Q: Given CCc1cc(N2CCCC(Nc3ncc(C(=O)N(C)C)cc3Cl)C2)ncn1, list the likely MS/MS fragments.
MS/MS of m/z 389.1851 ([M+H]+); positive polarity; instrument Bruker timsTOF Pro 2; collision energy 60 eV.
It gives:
++ [5-30%]: 80.0503 [C5H6N+], 107.0609 [C6H7N2+], 153.0219 [C7H6ClN2+], 175.1108
+++ [30-100%]: 136.0875 [C7H10N3+], 162.1031 [C9H12N3+], 181.0168 [C8H6ClN2O+], 190.1344 [C11H16N3+], 193.0531 [C10H10ClN2+], 223.0638 [C11H12ClN2O+], 224.0608 [C10H11ClN3O+], 266.1061 [C13H17ClN3O+]
CCS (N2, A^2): 188.4
